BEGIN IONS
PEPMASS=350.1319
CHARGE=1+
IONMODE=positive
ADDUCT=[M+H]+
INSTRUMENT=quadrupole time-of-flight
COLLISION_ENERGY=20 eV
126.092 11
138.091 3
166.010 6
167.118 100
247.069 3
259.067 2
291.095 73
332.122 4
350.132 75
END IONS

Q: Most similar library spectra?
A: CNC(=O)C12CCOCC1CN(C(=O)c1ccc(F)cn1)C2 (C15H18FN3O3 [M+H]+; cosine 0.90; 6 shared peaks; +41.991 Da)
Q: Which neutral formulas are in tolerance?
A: C17H17F2N3O3 (+2.4 ppm), C14H21F2N3O3S (-7.3 ppm), C16H19N3O6 (-7.9 ppm), C23H15N3O (+8.9 ppm); 75 CHNOPSFCl formulas within 10 ppm
Q: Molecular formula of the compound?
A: C17H17F2N3O3
Q: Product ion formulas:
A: 332.122 C17H16F2N3O2+, 291.095 C15H13F2N2O2+, 167.118 C9H15N2O+, 166.010 C8H2F2NO+, 126.092 C7H12NO+
Q: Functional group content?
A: amide; nitrile; benzene ring; pyrrolidine; aryl fluoride
Q: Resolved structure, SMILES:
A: N(C)C(=O)C12CCOCC1CN(C(=O)c1c(F)cc(C#N)cc1F)C2
